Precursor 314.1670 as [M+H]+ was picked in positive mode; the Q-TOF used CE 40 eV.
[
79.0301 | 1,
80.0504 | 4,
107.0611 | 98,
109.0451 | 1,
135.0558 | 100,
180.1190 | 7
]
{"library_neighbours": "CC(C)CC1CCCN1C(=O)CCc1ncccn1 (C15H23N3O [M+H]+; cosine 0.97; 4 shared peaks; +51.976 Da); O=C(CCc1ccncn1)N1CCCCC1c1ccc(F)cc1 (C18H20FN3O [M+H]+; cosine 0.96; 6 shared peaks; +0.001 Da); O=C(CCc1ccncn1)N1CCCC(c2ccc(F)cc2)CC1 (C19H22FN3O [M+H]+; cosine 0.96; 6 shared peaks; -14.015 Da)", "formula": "C18H20FN3O", "fragments": "180.1190 C11H15FN+, 135.0558 C7H7N2O+", "groups": "amide, benzene ring, pyrrolidine, pyrimidine, aryl fluoride", "smiles": "O=C(CCc1ccncn1)N1CCC(Cc2ccc(F)cc2)C1"}
